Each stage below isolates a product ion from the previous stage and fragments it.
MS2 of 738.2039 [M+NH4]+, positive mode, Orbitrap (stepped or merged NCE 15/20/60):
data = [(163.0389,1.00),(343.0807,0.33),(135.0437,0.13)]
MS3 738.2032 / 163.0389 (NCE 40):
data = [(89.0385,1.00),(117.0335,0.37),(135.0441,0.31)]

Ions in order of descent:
C36H36NO16+, minus C27H29NO13 gives C9H7O3+
So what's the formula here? C36H32O16
Structural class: Lignans, neolignans and related compounds > Cyclobutane lignans
NP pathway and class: Shikimates and Phenylpropanoids / Lignans / Neolignans
What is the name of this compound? Sagerinic acid
Give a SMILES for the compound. O=C(O)C(Cc1ccc(O)c(O)c1)OC(=O)C1C(C(=O)OC(Cc2ccc(O)c(O)c2)C(=O)O)C(c2ccc(O)c(O)c2)C1c1ccc(O)c(O)c1
Q: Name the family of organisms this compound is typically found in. Lamiaceae
